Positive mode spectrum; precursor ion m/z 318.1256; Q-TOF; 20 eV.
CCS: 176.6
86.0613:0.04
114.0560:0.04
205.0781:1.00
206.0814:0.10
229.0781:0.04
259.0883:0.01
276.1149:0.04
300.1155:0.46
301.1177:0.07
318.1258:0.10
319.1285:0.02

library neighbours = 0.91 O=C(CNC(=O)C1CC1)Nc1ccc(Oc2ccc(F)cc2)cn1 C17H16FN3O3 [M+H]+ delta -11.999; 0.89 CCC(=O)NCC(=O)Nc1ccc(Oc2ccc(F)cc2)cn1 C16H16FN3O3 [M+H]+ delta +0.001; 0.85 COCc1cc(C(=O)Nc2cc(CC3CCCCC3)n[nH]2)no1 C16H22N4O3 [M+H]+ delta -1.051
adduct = [M+H]+
formula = C16H16FN3O3
neutral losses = H2O (water) to 300.1155, C2H2O (ketene) to 276.1149
groups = amide, benzene ring, pyridine, aryl fluoride
smiles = c1cc(Oc2ccc(NC(=O)C(C)NC(C)=O)nc2)ccc1F
